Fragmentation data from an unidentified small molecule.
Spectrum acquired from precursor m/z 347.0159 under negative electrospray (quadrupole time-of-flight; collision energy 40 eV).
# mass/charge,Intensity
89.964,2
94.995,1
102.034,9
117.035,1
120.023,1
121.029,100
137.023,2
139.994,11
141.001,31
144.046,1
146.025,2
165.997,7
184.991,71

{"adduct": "[M-H]-", "formula": "C12H10F2N2O6S", "smiles": "c1(C)onc(OC(F)F)c1NS(=O)(=O)c1cccc(C(=O)O)c1"}
